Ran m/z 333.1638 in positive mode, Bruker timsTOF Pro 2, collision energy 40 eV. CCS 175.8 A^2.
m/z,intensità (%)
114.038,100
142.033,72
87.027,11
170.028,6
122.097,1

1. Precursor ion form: [M+H]+
2. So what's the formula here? C18H24N2O2S
3. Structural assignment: Cc1ccc(C)c(N(C(=O)Cn2c(C)c(C)sc2=O)C(C)C)c1
